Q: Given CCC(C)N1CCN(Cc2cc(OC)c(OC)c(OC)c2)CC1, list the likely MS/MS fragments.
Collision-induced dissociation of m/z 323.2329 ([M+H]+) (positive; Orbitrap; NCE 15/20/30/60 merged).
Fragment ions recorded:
- STRONG (30-100%): 181.086
- MEDIUM (5-30%): 137.059	148.051
- WEAK (0-5%): 91.054	123.044	136.051	138.067	151.039	323.233
